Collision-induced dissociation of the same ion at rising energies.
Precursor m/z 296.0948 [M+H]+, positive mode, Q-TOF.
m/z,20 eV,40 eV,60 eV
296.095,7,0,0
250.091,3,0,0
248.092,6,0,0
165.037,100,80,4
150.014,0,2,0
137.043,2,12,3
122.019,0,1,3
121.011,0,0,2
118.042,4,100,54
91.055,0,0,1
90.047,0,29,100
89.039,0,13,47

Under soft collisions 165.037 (C9H9OS+) leads; under hard collisions 90.047 (C7H6+) leads.
Fragmentation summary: 165.037 C9H9OS+, 137.043 C8H9S+, 118.042 C8H6O+, 90.047 C7H6+, 89.039 C7H5+
Assigned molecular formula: C14H17NO4S
Report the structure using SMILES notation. CSCc1ccc(C(=O)N2CCOC(C(=O)O)C2)cc1
